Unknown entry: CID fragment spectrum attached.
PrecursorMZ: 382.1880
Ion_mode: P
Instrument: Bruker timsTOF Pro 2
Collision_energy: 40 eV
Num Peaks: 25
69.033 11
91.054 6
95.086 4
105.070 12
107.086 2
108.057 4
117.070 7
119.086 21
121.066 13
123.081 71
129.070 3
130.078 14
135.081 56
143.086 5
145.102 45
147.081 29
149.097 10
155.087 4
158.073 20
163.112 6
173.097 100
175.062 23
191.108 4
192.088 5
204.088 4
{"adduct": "[M+H]+", "formula": "C20H23N5O3", "smiles": "Cc1ccc(CNC(=O)c2nc3nc(C)cc(C)n3n2)c(OC2CCOC2)c1"}
